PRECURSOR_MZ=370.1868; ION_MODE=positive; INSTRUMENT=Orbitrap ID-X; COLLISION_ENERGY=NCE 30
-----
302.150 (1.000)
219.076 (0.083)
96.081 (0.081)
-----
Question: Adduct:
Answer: [M+H]+
Question: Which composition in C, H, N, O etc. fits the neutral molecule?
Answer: C19H23N5O3
Question: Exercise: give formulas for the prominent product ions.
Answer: 302.150 C16H20N3O3+; 219.076 C11H11N2O3+; 96.081 C6H10N+
Question: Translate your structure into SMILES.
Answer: COc1cc2nc(CN3CCCC(n4ccnc4)C3)[nH]c(=O)c2cc1OC
